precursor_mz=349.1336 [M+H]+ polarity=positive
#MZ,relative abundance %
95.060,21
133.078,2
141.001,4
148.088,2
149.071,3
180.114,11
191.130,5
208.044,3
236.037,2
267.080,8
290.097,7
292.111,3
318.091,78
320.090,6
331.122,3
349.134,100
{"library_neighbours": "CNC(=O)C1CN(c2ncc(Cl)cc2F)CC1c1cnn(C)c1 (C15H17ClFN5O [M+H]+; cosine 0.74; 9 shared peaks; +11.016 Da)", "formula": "C16H20N4O3S", "precursor_ion": "C16H21N4O3S+", "fragments": "318.091 C15H16N3O3S+, 292.111 C14H18N3O2S+, 290.097 C14H16N3O2S+, 267.080 C12H15N2O3S+, 191.130 C10H15N4+, 180.114 C9H14N3O+, 141.001 C6H5O2S+, 95.060 C5H7N2+", "smiles": "CNC(=O)C1CN(S(=O)(=O)c2ccccc2)CC1c1cnn(C)c1", "name": "(3R,4S)-1-(benzenesulfonyl)-N-methyl-4-(1-methyl-1H-pyrazol-4-yl)pyrrolidine-3-carboxamide", "instrument": "Bruker timsTOF Pro 2", "collision_energy": "20 eV", "ccs": "180.6"}
